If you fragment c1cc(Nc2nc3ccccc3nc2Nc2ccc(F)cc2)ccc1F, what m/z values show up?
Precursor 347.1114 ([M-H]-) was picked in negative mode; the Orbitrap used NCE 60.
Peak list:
347.1098 4 C20H13F2N4-
320.0991 2
236.0621 18 C14H7FN3-
226.0778 100
224.0619 4
206.0715 2
204.0622 7
202.0466 4
142.0405 3 C8H4N3-
132.0563 9
131.0485 6
110.0407 28 C6H5FN-
